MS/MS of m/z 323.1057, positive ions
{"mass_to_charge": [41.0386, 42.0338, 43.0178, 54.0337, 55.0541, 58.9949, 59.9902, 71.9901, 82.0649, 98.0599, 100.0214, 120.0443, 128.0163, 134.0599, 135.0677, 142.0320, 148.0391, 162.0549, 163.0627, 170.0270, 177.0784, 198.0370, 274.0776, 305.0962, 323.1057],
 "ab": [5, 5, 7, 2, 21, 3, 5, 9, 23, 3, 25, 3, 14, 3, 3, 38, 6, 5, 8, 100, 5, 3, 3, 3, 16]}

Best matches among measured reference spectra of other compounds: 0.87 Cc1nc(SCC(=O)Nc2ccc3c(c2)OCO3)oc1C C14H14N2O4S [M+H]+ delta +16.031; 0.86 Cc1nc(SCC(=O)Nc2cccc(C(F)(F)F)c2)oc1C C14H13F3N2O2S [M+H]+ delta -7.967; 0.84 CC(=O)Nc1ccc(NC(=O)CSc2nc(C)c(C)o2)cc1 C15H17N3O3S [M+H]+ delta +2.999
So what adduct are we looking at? [M+H]+
Possible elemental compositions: C10H16ClF5N4 (+0.2 ppm), C15H18N2O4S (-0.9 ppm), C10H21F2O7P (-2.7 ppm), C11H21ClF2O6 (-3.3 ppm), C16H19FN2S2 (+3.3 ppm); 36 CHNOPSFCl formulas within 5 ppm
Identify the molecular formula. C15H18N2O4S
Give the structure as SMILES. COc1ccc(NC(=O)CSc2nc(C)c(C)o2)cc1OC
Which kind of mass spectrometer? Orbitrap ID-X, MSn scans merged into one pseudo-MS2
Collision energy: merged NCE 20/30/40/60
